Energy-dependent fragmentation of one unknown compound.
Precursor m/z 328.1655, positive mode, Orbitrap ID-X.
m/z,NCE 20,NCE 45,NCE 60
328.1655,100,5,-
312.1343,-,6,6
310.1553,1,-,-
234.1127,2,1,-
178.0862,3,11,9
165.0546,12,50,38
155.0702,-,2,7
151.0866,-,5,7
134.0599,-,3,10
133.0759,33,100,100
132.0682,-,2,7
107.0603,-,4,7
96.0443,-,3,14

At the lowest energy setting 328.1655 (C18H22N3O3+) is the base peak; at the highest, 133.0759 (C8H9N2+) is.
Q: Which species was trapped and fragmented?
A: [M+H]+
Q: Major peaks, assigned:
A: 178.0862 C10H12NO2+; 165.0546 C9H9O3+; 133.0759 C8H9N2+; 96.0443 C5H6NO+
Q: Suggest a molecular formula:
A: C18H21N3O3
Q: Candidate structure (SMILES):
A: c1cc(C(=O)N(C)C2CN(c3ccccn3)C2)cc(OC)c1OC
